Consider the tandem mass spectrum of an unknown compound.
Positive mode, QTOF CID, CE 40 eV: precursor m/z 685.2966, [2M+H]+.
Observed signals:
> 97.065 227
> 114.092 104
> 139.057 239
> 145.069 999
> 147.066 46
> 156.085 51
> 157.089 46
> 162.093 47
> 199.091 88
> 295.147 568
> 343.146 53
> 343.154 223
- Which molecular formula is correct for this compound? C16H26N2O2S2
- In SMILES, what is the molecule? C(c1ccc(C)s1)C(C)NC(=O)NCC1(SC)CCOCC1
